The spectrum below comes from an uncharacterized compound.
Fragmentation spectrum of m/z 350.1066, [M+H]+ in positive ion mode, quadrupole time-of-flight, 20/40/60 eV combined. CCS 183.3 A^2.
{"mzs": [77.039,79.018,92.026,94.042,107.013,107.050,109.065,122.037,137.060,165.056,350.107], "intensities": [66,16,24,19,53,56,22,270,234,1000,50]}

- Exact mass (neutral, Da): 349.0984
- Calculated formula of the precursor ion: C17H20NO5S+
- Fragment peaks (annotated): 165.056 C9H9O3+, 137.060 C8H9O2+, 122.037 C7H6O2+, 107.050 C7H7O+, 77.039 C6H5+
- m/z 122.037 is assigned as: C7H6O2+
- Lost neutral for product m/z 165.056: C8H11NO2S
- Which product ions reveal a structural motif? 77.039 = phenyl
- What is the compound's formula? C17H19NO5S
- Hydrogen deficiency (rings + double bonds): 9
- Predicted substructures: amide, methoxy, benzene ring
- Translate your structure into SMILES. c1(S(=O)(=O)CCNC(=O)c2cc(OC)cc(OC)c2)ccccc1
